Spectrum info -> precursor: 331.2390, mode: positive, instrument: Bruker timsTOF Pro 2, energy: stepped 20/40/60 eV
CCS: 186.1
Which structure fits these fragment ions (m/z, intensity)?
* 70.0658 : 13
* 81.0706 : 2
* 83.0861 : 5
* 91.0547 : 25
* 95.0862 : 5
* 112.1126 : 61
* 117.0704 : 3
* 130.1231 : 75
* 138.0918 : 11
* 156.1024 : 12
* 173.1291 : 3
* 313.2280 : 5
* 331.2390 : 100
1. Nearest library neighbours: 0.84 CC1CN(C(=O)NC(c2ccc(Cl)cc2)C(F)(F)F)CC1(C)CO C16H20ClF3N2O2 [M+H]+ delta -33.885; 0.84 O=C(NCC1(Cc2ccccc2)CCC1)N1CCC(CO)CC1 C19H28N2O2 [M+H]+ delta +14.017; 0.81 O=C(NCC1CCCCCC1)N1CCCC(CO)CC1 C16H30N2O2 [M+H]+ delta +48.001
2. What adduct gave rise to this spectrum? [M+H]+
3. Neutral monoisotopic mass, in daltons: 330.2307
4. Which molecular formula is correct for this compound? C20H30N2O2
5. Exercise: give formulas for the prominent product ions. 156.1024 C8H14NO2+; 130.1231 C7H16NO+; 112.1126 C7H14N+; 91.0547 C7H7+; 70.0658 C4H8N+
6. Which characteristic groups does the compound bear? alcohol; urea; benzene ring; piperidine
7. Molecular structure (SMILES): CC1(C)CN(C(=O)NC2CCCC(c3ccccc3)C2)CCC1O
